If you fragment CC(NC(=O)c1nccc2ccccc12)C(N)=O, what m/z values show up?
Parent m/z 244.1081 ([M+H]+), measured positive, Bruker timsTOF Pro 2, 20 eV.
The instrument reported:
**intense [>30%]** 199.0870 [C12H11N2O+]
**moderate [5-30%]** 128.0501 [C9H6N+] / 156.0449 [C10H6NO+]
CCS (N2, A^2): 151.6
